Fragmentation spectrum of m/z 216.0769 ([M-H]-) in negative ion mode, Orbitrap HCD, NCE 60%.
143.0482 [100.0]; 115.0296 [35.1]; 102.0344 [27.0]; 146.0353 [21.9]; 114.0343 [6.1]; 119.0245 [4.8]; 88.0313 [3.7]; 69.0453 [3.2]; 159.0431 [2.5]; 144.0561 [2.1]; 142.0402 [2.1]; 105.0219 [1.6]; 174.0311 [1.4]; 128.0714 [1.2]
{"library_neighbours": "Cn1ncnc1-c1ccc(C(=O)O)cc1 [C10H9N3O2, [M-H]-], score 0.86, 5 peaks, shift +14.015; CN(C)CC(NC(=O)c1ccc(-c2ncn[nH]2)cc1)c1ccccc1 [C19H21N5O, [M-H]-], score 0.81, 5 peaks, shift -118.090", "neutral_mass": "217.0851", "candidate_formulas": "C6H12ClN7 (-0.4 ppm), C8H15ClF3N (-1.5 ppm), C6H11F4N3O (+1.6 ppm), C11H11N3O2 (-4.4 ppm)", "formula": "C11H11N3O2", "fragments": "143.0482 C8H5N3-; 88.0313 C7H4-", "smiles": "c1cc(-c2nncn2CC)ccc1C(=O)O"}
